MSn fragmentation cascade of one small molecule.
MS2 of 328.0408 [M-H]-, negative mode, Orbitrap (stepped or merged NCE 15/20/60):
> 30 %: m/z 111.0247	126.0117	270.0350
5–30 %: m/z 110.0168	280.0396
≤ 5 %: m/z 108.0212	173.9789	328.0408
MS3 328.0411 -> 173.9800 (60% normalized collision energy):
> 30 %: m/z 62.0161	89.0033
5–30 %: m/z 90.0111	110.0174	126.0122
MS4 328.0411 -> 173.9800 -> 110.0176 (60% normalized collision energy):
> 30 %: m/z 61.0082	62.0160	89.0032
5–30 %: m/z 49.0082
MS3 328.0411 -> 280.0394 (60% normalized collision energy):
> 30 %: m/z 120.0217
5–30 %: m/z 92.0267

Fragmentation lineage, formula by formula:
C12H11FN3O5S- -(C6H8N3O2)-> C6H3FO3S- -(O2S)-> C6H3FO-
C12H11FN3O5S- -(CHFO)-> C11H10N3O4S-
1. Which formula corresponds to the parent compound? C12H12FN3O5S
2. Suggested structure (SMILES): n1(C)ccc(NS(=O)(=O)c2ccc(OCC(=O)O)c(F)c2)n1
3. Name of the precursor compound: 2-{2-fluoro-4-[(1-methyl-1H-pyrazol-3-yl)sulfamoyl]phenoxy}acetic acid
